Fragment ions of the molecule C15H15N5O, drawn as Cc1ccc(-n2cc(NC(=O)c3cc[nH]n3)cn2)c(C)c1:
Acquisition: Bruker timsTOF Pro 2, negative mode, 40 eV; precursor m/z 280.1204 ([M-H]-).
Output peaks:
[94.0174, 1.000]
[148.0393, 0.970]
[185.0729, 0.859] C11H9N2O-
[67.0311, 0.724] C3H3N2-
[157.0763, 0.673] C10H9N2-
[169.0766, 0.331] C11H9N2-
[159.0919, 0.330] C10H11N2-
[106.0413, 0.327]
[208.0881, 0.298]
[130.0666, 0.286]
[92.0259, 0.232] C4H2N3-
[121.0287, 0.206]
[155.0607, 0.185] C10H7N2-
[158.0610, 0.141]
[65.0165, 0.138]
[95.0248, 0.110] C4H3N2O-
[235.0988, 0.103]
[120.0208, 0.096]
[110.0352, 0.052] C4H4N3O-
[196.0881, 0.051] C12H10N3-
